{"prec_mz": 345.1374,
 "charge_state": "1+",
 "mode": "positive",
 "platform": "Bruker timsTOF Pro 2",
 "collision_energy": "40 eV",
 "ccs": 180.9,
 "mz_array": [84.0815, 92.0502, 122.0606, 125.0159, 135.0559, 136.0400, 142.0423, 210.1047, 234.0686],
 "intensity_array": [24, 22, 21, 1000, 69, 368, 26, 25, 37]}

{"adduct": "[M+H]+", "formula": "C19H21ClN2O2", "smiles": "Cc1cc(=O)c(C(=O)N(Cc2ccccc2Cl)C2CCCC2)c[nH]1"}
